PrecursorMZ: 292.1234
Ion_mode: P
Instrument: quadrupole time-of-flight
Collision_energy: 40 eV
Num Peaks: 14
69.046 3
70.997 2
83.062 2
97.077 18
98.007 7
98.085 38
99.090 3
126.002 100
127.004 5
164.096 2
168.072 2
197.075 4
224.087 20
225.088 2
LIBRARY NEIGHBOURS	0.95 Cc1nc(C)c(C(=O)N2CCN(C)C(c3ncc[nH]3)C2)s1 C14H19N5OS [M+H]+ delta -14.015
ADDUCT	[M+H]+
FORMULA	C13H17N5OS
FRAGMENTS	224.087 C10H14N3OS+; 126.002 C5H4NOS+; 98.085 C5H10N2+; 98.007 C4H4NS+; 97.077 C5H9N2+
SMILES	Cc1ncsc1C(=O)N1CCN(C)C(c2ncc[nH]2)C1
